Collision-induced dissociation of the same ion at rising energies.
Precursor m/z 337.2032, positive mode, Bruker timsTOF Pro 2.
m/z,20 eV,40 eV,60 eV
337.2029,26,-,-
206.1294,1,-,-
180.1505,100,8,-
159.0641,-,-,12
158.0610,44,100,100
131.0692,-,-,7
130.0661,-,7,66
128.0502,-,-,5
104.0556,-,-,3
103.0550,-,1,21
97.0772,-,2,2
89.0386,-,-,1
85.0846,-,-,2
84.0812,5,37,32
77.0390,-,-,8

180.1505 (C10H18N3+) is most intense at low collision energy but is overtaken by 158.0610 (C10H8NO+) at high collision energy.
Q: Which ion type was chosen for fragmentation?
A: [M+H]+
Q: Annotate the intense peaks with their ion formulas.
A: 180.1505 C10H18N3+; 158.0610 C10H8NO+; 130.0661 C9H8N+; 84.0812 C5H10N+
Q: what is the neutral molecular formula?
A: C20H24N4O
Q: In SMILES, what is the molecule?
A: Cc1cc(C)n(C2CCCN(C(=O)c3c(C)[nH]c4ccccc34)C2)n1
Q: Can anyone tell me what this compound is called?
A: 3-[3-(3,5-dimethyl-1H-pyrazol-1-yl)piperidine-1-carbonyl]-2-methyl-1H-indole
